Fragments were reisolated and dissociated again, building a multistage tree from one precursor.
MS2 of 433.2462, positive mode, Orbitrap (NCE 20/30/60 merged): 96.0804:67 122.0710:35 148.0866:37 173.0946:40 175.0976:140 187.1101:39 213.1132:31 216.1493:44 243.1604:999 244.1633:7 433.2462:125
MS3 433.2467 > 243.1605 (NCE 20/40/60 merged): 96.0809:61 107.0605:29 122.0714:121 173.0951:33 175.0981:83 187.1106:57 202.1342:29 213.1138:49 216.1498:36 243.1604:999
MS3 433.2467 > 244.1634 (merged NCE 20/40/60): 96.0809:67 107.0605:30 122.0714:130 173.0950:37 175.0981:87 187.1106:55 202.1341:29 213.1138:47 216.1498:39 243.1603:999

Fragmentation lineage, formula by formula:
C23H29N8O+ -(C9H10N4O)-> C14H19N4+
Which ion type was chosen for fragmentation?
[M+H]+
Write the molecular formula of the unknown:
C23H28N8O
Identify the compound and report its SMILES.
Cc1cc(N2CCC(COc3cc(-n4nc(C)cc4C)ncn3)CC2)n2nc(C)cc2n1
